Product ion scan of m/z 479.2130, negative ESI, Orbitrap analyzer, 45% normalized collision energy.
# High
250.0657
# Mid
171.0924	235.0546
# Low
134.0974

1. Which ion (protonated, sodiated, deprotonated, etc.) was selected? [M-H]-
2. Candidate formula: C26H32N4O3S
3. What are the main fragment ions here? 250.0657 C11H12N3O2S-; 235.0546 C11H11N2O2S-; 134.0974 C9H12N-
4. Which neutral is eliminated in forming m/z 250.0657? C15H19NO
5. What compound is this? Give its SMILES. Cc1cc(C)c(NC(=O)C2CCN(S(=O)(=O)c3c(C)nn(-c4ccccc4)c3C)CC2)c(C)c1
6. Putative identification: 1-[(3,5-DIMETHYL-1-PHENYL-1H-PYRAZOL-4-YL)SULFONYL]-N-(2,4,6-TRIMETHYLPHENYL)PIPERIDINE-4-CARBOXAMIDE
